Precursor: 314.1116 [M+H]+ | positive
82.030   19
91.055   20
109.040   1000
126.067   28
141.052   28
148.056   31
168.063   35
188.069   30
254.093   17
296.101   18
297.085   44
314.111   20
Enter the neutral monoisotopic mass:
313.1038
Formula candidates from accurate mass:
C14H14F3N3O2 (+1.6 ppm), C13H19ClF3NO2 (-4.2 ppm), C11H21ClFN3O2S (+5.2 ppm); 46 CHNOPSFCl formulas within 10 ppm
Elemental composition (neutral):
C14H14F3N3O2
Top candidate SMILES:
Cn1cc(C(=O)NC(CO)c2ccccc2C(F)(F)F)cn1
What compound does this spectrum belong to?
N-{2-hydroxy-1-[2-(trifluoromethyl)phenyl]ethyl}-1-methyl-1H-pyrazole-4-carboxamide
Instrument:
Bruker timsTOF Pro 2
Collision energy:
stepped 20/40/60 eV
Collision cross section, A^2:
165.7
